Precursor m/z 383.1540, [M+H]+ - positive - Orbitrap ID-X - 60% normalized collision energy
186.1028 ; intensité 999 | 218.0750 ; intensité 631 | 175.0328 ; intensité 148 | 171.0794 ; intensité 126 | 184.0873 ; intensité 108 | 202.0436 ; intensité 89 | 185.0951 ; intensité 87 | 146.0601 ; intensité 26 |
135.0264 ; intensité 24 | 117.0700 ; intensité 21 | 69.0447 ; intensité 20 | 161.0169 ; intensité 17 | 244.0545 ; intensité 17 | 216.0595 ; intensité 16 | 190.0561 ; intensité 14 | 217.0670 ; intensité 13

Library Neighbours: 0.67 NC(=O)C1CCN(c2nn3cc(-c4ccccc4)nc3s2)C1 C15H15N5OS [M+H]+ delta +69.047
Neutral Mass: 382.1463
Candidate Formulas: C21H28Cl2O2 (+0.2 ppm), C20H22N4O2S (+1.0 ppm), C17H20F6N2O (-3.3 ppm), C18H27N2O3PS (-3.3 ppm); 56 CHNOPSFCl formulas within 5 ppm
Formula: C20H22N4O2S
Smiles: CCc1ccccc1-n1c(COc2ccccc2C)nnc1SCC(N)=O
Name: A2ti-1
